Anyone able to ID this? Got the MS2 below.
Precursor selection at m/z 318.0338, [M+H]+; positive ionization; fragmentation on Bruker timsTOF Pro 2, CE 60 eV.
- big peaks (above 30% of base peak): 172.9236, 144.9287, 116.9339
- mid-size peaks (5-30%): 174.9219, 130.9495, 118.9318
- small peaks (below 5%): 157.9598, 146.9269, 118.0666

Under [M+H]+, neutral M equals 318.0338 - 1.0073 = 317.0265 Da.
The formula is C12H16BrNO4 (+0.8 ppm, RDBE 5).
Taking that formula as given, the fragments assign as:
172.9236 C5H2BrO2+, loss of C7H15NO2
157.9598 C5H5BrN+, loss of C7H12O4
144.9287 C4H2BrO+, loss of C8H15NO3
130.9495 C4H4Br+, loss of C8H13NO4
116.9339 C3H2Br+, loss of C9H15NO4
Rough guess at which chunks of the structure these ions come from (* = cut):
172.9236 *C(=O)c1coc(Br)c1
144.9287 *c1coc(Br)c1
With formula C12H16BrNO4, the structure that explains the spectrum is C1C(OC)CC(COC)N1C(=O)c1coc(Br)c1.
